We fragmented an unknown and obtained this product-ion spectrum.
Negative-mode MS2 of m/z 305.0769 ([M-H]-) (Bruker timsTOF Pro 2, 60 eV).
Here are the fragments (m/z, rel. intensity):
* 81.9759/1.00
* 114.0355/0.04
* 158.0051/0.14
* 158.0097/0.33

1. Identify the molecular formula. C15H15FN2O2S
2. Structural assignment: O1CCC(C(=O)NCc2nc(-c3ccccc3F)cs2)C1
